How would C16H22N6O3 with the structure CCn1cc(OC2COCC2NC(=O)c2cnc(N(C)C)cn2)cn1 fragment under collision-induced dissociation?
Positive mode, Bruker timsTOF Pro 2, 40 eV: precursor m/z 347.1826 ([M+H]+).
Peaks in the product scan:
High (above 30% of base peak): 95.061 [C5H7N2+] 122.072 [C6H8N3+] 150.067 [C7H8N3O+] | Mid (5-30%): 80.038 [C4H4N2+] | Low (below 5%): 140.082 [C6H10N3O+] 219.125 [C11H15N4O+]
